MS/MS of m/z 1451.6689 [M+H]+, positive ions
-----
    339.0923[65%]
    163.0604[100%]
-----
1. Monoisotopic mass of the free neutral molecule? 1450.6616
2. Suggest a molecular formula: C68H106O33
3. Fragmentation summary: 163.0604 C6H11O5+
4. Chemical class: Prenol lipids / Terpene glycosides
5. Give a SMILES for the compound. CC=C(C)C(=O)OC1C(OC(C)=O)C23C(O)OC4(CCC5C6(C)CCC(OC7OC(C(=O)O)C(O)C(OC8OC(CO)C(O)C(O)C8OC8OC(C)C(O)C(O)C8OC8OCC(O)C(O)C8O)C7OC7OC(CO)C(O)C(O)C7O)C(C)(C)C6CCC5(C)C4(C)CC2OC(C)=O)C3CC1(C)C
6. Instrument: Orbitrap ID-X
7. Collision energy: NCE 20
